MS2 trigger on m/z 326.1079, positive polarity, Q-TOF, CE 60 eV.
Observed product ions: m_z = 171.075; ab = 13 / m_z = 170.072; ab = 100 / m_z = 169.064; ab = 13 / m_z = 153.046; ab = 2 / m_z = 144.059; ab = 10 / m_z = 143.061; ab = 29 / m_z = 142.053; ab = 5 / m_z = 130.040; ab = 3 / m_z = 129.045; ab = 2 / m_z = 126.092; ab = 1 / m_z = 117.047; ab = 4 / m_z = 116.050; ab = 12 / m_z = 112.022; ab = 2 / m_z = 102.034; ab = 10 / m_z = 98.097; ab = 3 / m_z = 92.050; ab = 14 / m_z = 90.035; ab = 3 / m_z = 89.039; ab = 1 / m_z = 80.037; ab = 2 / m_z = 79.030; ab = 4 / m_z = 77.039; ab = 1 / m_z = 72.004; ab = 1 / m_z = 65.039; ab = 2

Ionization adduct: [M+H]+. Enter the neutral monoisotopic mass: 325.0997. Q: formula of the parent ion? C16H16N5OS+. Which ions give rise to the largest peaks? 170.072 C10H8N3+, 116.050 C8H6N+, 92.050 C6H6N+. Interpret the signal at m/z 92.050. C6H6N+. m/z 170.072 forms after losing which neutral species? C6H8N2OS. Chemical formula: C16H15N5OS. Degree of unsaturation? 12. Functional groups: amide; aniline nitrogen; benzene ring; thiazole; pyrimidine. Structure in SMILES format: Cc1csc(CNC(=O)c2cccc(Nc3ncccn3)c2)n1. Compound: N-[(4-methyl-1,3-thiazol-2-yl)methyl]-3-[(pyrimidin-2-yl)amino]benzamide.
